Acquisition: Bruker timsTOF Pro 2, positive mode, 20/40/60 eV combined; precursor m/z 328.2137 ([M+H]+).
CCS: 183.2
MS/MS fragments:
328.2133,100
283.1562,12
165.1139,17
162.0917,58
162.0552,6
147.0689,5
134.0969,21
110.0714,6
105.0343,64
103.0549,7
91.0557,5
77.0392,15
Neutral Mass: 327.2059
Precursor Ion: C18H26N5O+
Diagnostic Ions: 105.0343 = benzoyl; 91.0557 = benzyl/tropylium; 77.0392 = phenyl
Formula: C18H25N5O
Groups: amide; tertiary amine; aniline nitrogen; benzene ring; piperazine; imidazole
Smiles: c1(CN(C)C)ccc(C(=O)N2CCN(c3nccn3C)CC2)cc1
